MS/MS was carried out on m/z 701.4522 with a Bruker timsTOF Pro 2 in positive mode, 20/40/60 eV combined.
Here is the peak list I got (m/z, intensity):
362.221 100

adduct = [2M+Na]+
formula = C21H29N3O
rdbe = 9
